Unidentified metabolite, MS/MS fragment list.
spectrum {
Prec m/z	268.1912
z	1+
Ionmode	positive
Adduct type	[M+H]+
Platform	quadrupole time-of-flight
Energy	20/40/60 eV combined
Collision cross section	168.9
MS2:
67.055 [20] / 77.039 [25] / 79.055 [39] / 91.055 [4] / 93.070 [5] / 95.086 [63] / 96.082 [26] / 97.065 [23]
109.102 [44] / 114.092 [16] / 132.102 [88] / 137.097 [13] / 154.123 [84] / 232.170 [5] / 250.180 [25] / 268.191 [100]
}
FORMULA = C15H25NO3
SMILES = O=C(CC1CC2CCC1C2)NC1CC(CO)(CO)C1
